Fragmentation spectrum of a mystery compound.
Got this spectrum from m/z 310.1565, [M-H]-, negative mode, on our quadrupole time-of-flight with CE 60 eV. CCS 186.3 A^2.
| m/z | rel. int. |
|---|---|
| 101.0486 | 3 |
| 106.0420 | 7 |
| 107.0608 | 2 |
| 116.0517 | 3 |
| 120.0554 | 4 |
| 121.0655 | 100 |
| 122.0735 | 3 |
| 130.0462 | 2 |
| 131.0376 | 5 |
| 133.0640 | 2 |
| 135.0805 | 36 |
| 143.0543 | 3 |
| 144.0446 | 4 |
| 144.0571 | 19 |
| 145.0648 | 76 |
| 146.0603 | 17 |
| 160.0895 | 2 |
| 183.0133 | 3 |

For [M-H]- the neutral molecule weighs 310.1565 + 1.0073 = 311.1638.
26 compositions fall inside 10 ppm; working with C18H21N3O2 (+1.3 ppm; RDBE 10).
Fragment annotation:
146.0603 C9H8NO-, loss of C9H12N2O
145.0648 C10H9O-, loss of C8H11N3O
144.0571 C8H6N3-, loss of C10H14O2
144.0446 C9H6NO-, loss of C9H14N2O
135.0805 C9H11O-, loss of C9H9N3O
131.0376 C8H5NO-, loss of C10H15N2O
121.0655 C8H9O-, loss of C10H11N3O
120.0554 C6H6N3-, loss of C12H14O2
106.0420 C5H4N3-, loss of C13H16O2
Hence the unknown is Cc1ccc2c(c1C)OCC2NC(=O)c1cc(C2CC2)nn1C, corresponding to C18H21N3O2.
